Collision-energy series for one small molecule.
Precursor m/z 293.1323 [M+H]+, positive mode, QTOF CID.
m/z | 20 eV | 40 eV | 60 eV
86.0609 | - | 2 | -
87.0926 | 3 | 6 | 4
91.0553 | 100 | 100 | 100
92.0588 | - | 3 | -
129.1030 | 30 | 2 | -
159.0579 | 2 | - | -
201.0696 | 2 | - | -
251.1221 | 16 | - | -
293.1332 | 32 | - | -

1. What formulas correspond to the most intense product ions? 251.1221 C13H19N2OS+, 129.1030 C6H13N2O+, 91.0553 C7H7+
2. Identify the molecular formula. C15H20N2O2S
3. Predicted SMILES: CC(=O)N1CCN(C(=O)CSCc2ccccc2)CC1
